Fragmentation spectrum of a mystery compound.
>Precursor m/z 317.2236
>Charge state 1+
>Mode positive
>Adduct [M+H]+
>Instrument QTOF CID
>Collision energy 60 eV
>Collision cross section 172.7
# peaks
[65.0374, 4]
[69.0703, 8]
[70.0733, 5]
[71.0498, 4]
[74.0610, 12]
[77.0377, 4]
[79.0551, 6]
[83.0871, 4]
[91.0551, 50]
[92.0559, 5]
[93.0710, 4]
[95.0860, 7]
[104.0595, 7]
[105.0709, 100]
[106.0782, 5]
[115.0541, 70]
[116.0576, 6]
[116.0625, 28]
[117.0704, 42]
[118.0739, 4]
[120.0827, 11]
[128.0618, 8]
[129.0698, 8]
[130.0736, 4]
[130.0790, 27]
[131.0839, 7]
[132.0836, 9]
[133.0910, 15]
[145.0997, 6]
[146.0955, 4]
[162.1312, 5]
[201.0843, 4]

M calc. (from [M+H]+): 317.2236 - 1.0073 = 316.2163 Da
Even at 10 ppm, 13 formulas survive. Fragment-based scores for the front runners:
C19H28N2O2 +3.9 ppm, 88%
C24H28 -8.8 ppm, 77%
C12H25FN8O +8.8 ppm, 68%
The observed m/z 74.0610 matches C3H8NO+, which is contained in C19H28N2O2 and absent from C24H28.
Fragment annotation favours C19H28N2O2, with a +3.9 ppm error and RDBE of 7.
Product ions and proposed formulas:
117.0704 C9H9+, loss of C10H20N2O2
116.0625 C9H8+, loss of C10H21N2O2
115.0541 C9H7+, loss of C10H22N2O2
105.0709 C8H9+, loss of C11H20N2O2
91.0551 C7H7+, loss of C12H22N2O2
With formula C19H28N2O2, the structure that explains the spectrum is Cc1ccccc1C1(CNC(=O)NC2CCOC(C)(C)C2)CC1.
